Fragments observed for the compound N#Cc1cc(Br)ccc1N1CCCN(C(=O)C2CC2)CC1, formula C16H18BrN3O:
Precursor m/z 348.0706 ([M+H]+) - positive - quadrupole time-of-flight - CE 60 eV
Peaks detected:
{"peaks": [[69.0336, 464], [84.0811, 80], [117.0586, 139], [130.0528, 250], [130.0638, 76], [131.0726, 75], [132.0688, 88], [143.0609, 228], [144.0681, 1000], [158.0847, 100], [181.9612, 103], [208.9711, 600], [222.9870, 439], [237.0038, 103], [239.0017, 131]]}
CCS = 169.4
